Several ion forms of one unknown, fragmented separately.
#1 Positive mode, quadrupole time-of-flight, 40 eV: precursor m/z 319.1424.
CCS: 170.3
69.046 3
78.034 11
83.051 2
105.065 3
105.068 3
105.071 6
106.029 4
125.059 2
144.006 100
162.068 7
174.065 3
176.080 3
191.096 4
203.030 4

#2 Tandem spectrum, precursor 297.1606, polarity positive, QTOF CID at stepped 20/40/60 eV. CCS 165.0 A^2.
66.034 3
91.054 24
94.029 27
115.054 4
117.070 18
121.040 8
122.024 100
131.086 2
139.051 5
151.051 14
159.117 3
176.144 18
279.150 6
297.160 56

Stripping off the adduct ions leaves 296.1532 from 319.1424 as [M+Na]+, 296.1533 from 297.1606 as [M+H]+.
formula	C18H20N2O2
fragments	from the [M+H]+ precursor, 176.144 C12H18N+; 122.024 C6H4NO2+; 117.070 C9H9+; 94.029 C5H4NO+; 91.054 C7H7+
smiles	O=C(c1cccnc1O)N1CCCC1CCc1ccccc1
